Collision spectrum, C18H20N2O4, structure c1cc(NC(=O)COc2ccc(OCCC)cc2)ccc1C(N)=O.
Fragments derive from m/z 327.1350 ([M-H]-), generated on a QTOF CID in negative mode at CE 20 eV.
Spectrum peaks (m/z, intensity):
327.1354|100%
269.1297|59%
226.0753|23%
175.0512|8%
151.0764|15%
136.0408|35%
135.0561|6%
108.0224|21%
CCS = 191.1
